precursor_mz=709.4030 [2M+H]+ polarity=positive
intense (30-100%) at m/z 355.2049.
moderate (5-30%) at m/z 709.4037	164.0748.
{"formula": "C18H30N2O3S", "fragments": "355.2049 C18H31N2O3S+, 164.0748 C6H14NO2S+", "smiles": "CC1CCC(NC(=O)NCC2C3CC4CC(C3)CC2C4)CS1(=O)=O", "instrument": "Bruker timsTOF Pro 2", "collision_energy": "20 eV", "ccs": "273.7"}
